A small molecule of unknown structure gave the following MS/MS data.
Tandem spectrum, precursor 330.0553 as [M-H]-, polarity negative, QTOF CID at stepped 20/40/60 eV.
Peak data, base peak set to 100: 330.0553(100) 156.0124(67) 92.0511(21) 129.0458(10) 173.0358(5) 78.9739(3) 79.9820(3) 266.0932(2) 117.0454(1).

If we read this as [M-H]-, the neutral should be 330.0553 + 1.0073 = 331.0626 Da.
Exam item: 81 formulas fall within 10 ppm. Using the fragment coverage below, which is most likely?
C15H13N3O4S -0.3 ppm, 100%
C12H17ClF3NO2S +1.6 ppm, 99%
C10H14ClN7O2S +2.3 ppm, 100%
C9H14N7O3PS +2.8 ppm, 100%
C12H14FN3O5S -3.8 ppm, 100%
Tied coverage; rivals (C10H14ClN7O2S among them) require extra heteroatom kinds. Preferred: C15H13N3O4S, -0.3 ppm, RDBE 11.
Explaining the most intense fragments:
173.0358 C9H5N2O2-, loss of C6H7NO2S
156.0124 C6H6NO2S-, loss of C9H6N2O2
129.0458 C8H5N2-, loss of C7H7NO4S
For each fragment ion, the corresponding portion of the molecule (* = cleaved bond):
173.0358 *Cc1nc2cc(C(=O)O)ccc2[nH]1
156.0124 *NS(=O)(=O)c1ccccc1
129.0458 *Cc1nc2cc(*)ccc2[nH]1
Formula C15H13N3O4S - structure O=C(O)c1ccc2[nH]c(CNS(=O)(=O)c3ccccc3)nc2c1.
